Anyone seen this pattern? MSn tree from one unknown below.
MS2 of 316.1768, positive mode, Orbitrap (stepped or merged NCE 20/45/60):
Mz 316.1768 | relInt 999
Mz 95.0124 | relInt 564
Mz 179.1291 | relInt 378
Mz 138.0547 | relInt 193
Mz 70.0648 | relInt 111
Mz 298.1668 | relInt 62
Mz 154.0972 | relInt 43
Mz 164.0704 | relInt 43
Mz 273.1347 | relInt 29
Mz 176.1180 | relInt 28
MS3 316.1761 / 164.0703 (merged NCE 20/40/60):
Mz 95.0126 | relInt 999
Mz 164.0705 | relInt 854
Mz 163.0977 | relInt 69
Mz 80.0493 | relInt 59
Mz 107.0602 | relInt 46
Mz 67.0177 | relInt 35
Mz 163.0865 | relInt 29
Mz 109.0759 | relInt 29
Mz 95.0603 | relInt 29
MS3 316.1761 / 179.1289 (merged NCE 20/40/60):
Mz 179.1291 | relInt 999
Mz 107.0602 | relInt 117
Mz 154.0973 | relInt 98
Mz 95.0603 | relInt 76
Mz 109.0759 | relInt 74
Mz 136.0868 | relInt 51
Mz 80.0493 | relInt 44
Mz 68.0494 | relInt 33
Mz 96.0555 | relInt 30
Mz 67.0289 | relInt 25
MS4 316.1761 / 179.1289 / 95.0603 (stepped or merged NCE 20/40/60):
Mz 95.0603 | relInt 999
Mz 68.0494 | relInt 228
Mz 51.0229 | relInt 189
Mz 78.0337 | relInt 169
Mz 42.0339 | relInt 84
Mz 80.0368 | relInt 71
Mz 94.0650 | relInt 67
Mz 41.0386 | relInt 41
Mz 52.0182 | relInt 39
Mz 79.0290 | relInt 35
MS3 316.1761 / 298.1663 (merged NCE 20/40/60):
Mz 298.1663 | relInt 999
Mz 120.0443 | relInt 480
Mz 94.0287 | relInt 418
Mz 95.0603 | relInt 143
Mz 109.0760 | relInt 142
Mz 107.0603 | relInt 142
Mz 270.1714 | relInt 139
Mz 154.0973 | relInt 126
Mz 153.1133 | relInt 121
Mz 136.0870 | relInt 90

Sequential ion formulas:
C16H22N5O2+, minus C7H12N4 gives C9H10NO2+
C16H22N5O2+, minus C7H7NO2 gives C9H15N4+, minus C4H8N2 gives C5H7N2+
C16H22N5O2+, minus H2O gives C16H20N5O+
adduct: [M+H]+
formula: C16H21N5O2
smiles: Cc1cc(N(C)C)nc(N2CCN(C(=O)c3ccco3)CC2)n1
